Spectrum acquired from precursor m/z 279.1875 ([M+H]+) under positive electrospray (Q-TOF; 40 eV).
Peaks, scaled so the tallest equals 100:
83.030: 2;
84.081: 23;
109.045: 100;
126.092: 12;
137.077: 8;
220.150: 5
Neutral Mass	278.1794
Fragments	220.150 C14H19FN+, 137.077 C9H10F+, 126.092 C7H12NO+, 109.045 C7H6F+, 84.081 C5H10N+
Formula	C16H23FN2O
Rdbe	6
Smiles	CC(=O)NC1CCCN(CC(C)c2ccc(F)cc2)C1
